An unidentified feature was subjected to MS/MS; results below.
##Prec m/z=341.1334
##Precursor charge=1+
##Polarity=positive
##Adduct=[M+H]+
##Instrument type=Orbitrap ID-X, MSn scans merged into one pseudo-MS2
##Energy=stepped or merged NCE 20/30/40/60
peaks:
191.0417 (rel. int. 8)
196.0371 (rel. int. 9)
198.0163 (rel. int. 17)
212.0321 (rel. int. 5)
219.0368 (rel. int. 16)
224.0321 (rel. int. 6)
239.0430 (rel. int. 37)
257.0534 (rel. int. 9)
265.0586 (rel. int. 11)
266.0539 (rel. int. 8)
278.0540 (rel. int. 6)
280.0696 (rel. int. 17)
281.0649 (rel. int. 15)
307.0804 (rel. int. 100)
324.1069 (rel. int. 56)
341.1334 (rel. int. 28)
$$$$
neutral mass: 340.1259
precursor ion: C14H16F3N6O+
fragments: 324.1069 C14H13F3N5O+, 307.0804 C14H10F3N4O+, 281.0649 C12H8F3N4O+, 280.0696 C13H9F3N3O+, 278.0540 C13H7F3N3O+, 266.0539 C12H7F3N3O+
neutral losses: H3N (ammonia) to 324.1069
formula: C14H15F3N6O
rdbe: 9
groups: amide, primary amine, aniline nitrogen, benzene ring, pyrimidine, trifluoromethyl
smiles: NCCNc1ncc(C(N)=O)c(Nc2cccc(C(F)(F)F)c2)n1
name: Syk Inhibitor II
